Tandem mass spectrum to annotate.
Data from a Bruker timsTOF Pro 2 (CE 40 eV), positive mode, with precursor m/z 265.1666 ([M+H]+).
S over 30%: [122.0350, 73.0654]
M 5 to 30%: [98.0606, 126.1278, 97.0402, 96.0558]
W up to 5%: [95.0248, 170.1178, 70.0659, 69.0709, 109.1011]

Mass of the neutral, [M+H]+ basis: 265.1666 - 1.0073 = 264.1593 Da
Formula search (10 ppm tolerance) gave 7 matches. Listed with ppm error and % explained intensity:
C13H20N4O2 +2.6 ppm, 100%
C11H25N2O3P -3.6 ppm, 95%
C8H21ClN8 +5.9 ppm, 91%
Result: C13H20N4O2 explains the most MS/MS signal at +2.6 ppm, RDBE 6.
Assign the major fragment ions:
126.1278 C8H16N+, loss of C5H5N3O2
122.0350 C5H4N3O+, loss of C8H17NO
98.0606 C5H8NO+, loss of C8H13N3O
96.0558 C4H6N3+, loss of C9H15NO2
73.0654 C4H9O+, loss of C9H12N4O
Bond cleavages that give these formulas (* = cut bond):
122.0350 *C(=O)Nc1ccncn1
96.0558 *Nc1ccncn1
Our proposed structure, CC1(C)CN(C(=O)Nc2ccncn2)CC(C)(C)O1, matches the formula C13H20N4O2.
